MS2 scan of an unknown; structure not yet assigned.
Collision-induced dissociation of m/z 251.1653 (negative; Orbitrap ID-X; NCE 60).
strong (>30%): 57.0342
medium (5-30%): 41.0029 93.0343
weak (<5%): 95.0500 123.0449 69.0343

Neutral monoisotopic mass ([M-H]-): 251.1653 + 1.0073 = 252.1726 Da
Accurate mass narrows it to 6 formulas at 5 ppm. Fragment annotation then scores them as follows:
C15H24O3 +0.1 ppm, 100%
C8H24N6OS -2.6 ppm, 93%
C10H25ClN4O +3.5 ppm, 81%
C9H25N4O2P +4.2 ppm, 93%
C12H25FO4 -4.4 ppm, 80%
On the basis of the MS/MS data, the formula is C15H24O3 (+0.1 ppm; 4 rings and double bonds).
Interpreting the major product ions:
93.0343 C6H5O-, loss of C9H18O2
57.0342 C3H5O-, loss of C12H18O2
41.0029 C2HO-, loss of C13H22O2
Assign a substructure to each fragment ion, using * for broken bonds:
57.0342 *CC(C)=O
The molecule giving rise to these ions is C=C(C=CC(CCC(=O)O)C(C)C)CCC(C)=O (C15H24O3).
